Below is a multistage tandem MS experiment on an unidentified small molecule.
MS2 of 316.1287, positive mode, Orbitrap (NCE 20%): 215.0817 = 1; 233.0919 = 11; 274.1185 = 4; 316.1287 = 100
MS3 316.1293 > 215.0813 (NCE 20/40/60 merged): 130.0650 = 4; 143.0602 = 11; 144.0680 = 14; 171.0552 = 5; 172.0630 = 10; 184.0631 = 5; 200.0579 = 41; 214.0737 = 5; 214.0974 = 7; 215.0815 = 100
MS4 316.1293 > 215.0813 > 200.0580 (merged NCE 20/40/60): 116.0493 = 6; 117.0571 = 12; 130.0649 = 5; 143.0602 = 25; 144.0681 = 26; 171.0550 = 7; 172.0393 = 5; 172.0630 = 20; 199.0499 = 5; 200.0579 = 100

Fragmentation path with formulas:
C16H18N3O4+ -(C4H7NO2)-> C12H11N2O2+ -(CH3)-> C11H8N2O2+
1. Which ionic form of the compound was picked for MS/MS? [M+H]+
2. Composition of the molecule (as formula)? C16H17N3O4
3. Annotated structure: c1(C)cc(C(=O)Nc2ccc(N3CCCC3=O)c(OC)c2)no1
